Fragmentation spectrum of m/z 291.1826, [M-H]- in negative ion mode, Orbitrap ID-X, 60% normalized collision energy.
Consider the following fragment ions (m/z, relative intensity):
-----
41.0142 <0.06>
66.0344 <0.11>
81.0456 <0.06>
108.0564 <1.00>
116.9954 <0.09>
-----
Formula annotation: C15H24N4O2. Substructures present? amide. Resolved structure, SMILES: CC(Cn1cc(C2CC2)nn1)NC(=O)C1(C)CCCOC1.
